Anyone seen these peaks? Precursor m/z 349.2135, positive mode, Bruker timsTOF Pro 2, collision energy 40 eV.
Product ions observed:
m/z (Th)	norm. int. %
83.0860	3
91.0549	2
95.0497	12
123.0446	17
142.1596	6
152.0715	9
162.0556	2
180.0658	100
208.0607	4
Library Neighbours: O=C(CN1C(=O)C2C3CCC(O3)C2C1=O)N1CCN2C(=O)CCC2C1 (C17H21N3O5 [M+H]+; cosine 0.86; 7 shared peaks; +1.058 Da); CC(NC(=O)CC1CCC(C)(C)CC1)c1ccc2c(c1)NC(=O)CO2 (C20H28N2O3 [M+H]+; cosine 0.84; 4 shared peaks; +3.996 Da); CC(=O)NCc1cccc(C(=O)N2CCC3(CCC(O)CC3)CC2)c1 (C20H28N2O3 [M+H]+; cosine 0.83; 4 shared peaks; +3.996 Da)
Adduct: [M+H]+
Neutral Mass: 348.2049
Formula: C19H28N2O4
Precursor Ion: C19H29N2O4+
Fragments: 180.0658 C9H10NO3+, 152.0715 C8H10NO2+, 142.1596 C9H20N+, 123.0446 C7H7O2+, 95.0497 C6H7O+
Smiles: O=C(CN1C(=O)C2C3CCC(O3)C2C1=O)NCC1CCCCCCC1
